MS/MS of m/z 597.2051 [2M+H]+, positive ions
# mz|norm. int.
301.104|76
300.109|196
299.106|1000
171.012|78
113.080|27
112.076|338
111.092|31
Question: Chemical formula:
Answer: C13H18N2O4S
Question: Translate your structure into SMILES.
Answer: COc1ccccc1S(=O)(=O)NC1CCN(C)C(=O)C1
Question: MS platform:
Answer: Bruker timsTOF Pro 2
Question: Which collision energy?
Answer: 40 eV
Question: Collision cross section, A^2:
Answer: 219.3
